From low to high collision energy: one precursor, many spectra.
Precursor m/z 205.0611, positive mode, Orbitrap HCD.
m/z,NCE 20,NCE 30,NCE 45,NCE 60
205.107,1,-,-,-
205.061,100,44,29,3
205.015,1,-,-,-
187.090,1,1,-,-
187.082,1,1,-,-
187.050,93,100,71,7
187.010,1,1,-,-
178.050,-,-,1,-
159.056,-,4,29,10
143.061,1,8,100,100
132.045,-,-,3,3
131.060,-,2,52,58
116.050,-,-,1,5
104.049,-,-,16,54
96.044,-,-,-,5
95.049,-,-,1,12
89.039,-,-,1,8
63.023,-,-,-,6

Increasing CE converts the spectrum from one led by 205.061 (C10H9N2O3+) to one led by 143.061 (C9H7N2+).
{"adduct": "[M+H]+", "fragments": "187.050 C10H7N2O2+, 159.056 C9H7N2O+, 143.061 C9H7N2+, 131.060 C8H7N2+, 95.049 C6H7O+", "formula": "C10H8N2O3", "smiles": "c1cncn1-c1ccc(O)c(C(=O)O)c1"}
